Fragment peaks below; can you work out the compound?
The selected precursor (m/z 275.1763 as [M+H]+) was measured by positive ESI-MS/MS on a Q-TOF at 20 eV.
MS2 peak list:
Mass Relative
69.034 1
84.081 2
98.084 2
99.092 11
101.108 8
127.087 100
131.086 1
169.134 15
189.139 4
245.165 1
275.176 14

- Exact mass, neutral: 274.1681
- What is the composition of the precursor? C16H23N2O2+
- Fragment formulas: 189.139 C12H17N2+, 169.134 C9H17N2O+, 127.087 C6H11N2O+, 101.108 C5H13N2+, 99.092 C5H11N2+
- Any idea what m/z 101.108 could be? C5H13N2+
- To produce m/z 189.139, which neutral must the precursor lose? C4H6O2
- Elemental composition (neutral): C16H22N2O2
- Sum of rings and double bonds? 7
- Which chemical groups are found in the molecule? amide, secondary amine, benzene ring, piperazine
- Putative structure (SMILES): CC1CN(C(=O)C2CCOC2c2ccccc2)CCN1
